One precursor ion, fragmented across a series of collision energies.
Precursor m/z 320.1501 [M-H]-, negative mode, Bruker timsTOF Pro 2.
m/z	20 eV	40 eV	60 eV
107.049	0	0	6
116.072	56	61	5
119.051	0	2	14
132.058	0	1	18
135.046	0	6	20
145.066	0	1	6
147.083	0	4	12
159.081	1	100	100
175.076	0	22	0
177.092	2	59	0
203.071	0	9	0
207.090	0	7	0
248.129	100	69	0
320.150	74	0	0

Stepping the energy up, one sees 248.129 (C14H18NO3-) lose its lead to 159.081 (C11H11O-).
- Determine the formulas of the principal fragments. 248.129 C14H18NO3-, 177.092 C11H13O2-, 175.076 C11H11O2-, 159.081 C11H11O-, 147.083 C10H11O-, 135.046 C8H7O2-, 132.058 C9H8O-, 119.051 C8H7O-
- Elemental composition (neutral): C17H23NO5
- Molecular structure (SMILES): CCN(CCC(=O)O)C(=O)CCc1ccc2c(c1)OCCCO2
